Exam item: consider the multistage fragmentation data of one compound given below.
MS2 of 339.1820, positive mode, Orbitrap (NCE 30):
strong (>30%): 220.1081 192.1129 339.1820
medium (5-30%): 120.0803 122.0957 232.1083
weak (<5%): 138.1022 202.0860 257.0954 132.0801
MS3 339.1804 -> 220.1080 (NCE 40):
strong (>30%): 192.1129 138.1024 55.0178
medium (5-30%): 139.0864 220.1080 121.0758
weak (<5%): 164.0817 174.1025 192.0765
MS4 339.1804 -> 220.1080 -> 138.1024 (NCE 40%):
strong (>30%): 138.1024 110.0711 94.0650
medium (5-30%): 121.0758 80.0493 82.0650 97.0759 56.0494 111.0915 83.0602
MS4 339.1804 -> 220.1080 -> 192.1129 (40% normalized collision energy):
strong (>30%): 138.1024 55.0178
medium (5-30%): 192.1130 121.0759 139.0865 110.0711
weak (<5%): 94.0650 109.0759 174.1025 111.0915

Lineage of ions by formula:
C19H23N4O2+ -(C8H9N)-> C11H14N3O2+ -(C4H2O2)-> C7H12N3+
C19H23N4O2+ -(C8H9N)-> C11H14N3O2+ -(CO)-> C10H14N3O+
ADDUCT: [M+H]+
FORMULA: C19H22N4O2
SMILES: Cc1ccc(N2CC(C(=O)Nc3c4c(nn3C)CCC4)CC2=O)cc1
